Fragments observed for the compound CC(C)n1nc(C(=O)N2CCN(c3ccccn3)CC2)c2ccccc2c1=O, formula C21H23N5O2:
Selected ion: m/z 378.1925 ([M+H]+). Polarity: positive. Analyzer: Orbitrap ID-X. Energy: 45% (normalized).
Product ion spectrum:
{"peaks": [
  {"mz": 117.0447, "i": 0.02, "assignment": "C7H5N2+"},
  {"mz": 121.0760, "i": 0.09, "assignment": "C7H9N2+"},
  {"mz": 130.0287, "i": 1.00, "assignment": "C8H4NO+"},
  {"mz": 145.0397, "i": 0.42, "assignment": "C8H5N2O+"},
  {"mz": 146.0237, "i": 0.03},
  {"mz": 162.1026, "i": 0.03, "assignment": "C9H12N3+"},
  {"mz": 163.0502, "i": 0.23},
  {"mz": 164.1184, "i": 0.02, "assignment": "C9H14N3+"},
  {"mz": 172.0507, "i": 0.03, "assignment": "C9H6N3O+"},
  {"mz": 173.0347, "i": 0.14, "assignment": "C9H5N2O2+"},
  {"mz": 187.0868, "i": 0.02, "assignment": "C11H11N2O+"},
  {"mz": 191.0452, "i": 0.95},
  {"mz": 215.0817, "i": 0.15, "assignment": "C12H11N2O2+"},
  {"mz": 216.0770, "i": 0.12, "assignment": "C11H10N3O2+"},
  {"mz": 233.0924, "i": 0.62},
  {"mz": 258.1239, "i": 0.06, "assignment": "C14H16N3O2+"}
]}
